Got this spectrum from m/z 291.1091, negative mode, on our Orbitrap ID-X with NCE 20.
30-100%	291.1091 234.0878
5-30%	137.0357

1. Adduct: [M-H]-
2. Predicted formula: C13H16N4O4
3. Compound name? Glycyl-N-(4-nitrophenyl)-L-prolinamide
4. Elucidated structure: NCC(=O)N1CCCC1C(=O)Nc1ccc([N+](=O)[O-])cc1
